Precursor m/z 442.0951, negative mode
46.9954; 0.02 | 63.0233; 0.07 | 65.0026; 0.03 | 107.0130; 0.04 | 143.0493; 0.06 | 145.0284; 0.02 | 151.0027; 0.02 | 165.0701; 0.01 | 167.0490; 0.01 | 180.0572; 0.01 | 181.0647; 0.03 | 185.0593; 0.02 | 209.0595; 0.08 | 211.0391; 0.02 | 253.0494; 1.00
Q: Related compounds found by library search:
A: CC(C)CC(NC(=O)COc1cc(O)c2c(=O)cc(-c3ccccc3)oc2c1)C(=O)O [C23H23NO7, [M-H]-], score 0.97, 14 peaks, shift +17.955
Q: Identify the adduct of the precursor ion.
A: [M-H]-
Q: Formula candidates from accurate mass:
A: C14H22F5NO7S (-3.0 ppm), C22H21NO7S (-3.4 ppm), C18H17F4N5O2S (-3.5 ppm), C20H14N9O2P (+3.5 ppm); 141 CHNOPSFCl formulas within 5 ppm
Q: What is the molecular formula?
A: C22H21NO7S
Q: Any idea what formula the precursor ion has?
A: C22H20NO7S-
Q: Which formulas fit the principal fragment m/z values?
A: 253.0494 C15H9O4-; 209.0595 C14H9O2-; 65.0026 C4HO-
Q: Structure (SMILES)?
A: CSCCC(NC(=O)COc1cc(O)c2c(=O)cc(-c3ccccc3)oc2c1)C(=O)O
Q: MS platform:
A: Orbitrap ID-X
Q: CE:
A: NCE 60%
